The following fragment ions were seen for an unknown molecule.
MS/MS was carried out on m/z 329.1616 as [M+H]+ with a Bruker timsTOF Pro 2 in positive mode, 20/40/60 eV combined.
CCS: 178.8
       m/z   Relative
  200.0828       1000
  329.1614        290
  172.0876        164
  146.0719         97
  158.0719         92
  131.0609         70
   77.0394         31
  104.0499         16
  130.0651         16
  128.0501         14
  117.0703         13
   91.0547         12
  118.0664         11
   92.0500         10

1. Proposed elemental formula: C17H20N4O3
2. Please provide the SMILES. CC1(C(=O)O)CCN(C(=O)CCc2nncn2-c2ccccc2)C1
